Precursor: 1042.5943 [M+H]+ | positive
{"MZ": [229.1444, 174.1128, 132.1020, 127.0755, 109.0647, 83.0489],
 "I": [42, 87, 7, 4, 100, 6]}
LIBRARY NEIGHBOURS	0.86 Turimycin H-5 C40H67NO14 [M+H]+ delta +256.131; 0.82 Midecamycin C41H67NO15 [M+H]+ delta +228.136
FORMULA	C53H87NO19
FRAGMENTS	229.1444 C12H21O4+, 127.0755 C7H11O2+, 109.0647 C7H9O+, 83.0489 C5H7O+
CLASS	Organooxygen compounds / Carbohydrates and carbohydrate conjugates
SMILES	CCC1OC(=O)CC(OC(C)=O)C(C)C(OC2OC(C)C(OC3CC(C)(O)C(OC(=O)CC(C)C)C(C)O3)C(N(C)C)C2O)C(CC=O)CC(C)C(=O)C=CC(C)=CC1COC1OC(C)C(O)C(OC)C1OC
NAME	Tylvalosin
REPORTED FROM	Streptomyces thermotolerans
INSTRUMENT	Orbitrap ID-X
COLLISION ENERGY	NCE 20
